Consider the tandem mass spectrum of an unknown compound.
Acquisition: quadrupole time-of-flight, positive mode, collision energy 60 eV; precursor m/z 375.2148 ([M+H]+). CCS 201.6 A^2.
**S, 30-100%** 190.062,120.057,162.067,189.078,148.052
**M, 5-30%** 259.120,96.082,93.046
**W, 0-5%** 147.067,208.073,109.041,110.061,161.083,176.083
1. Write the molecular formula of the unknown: C18H26N6O3
2. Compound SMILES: Cc1oc(-c2cnn(C)c2)nc1C(=O)NC1CCN(CC(=O)N(C)C)CC1
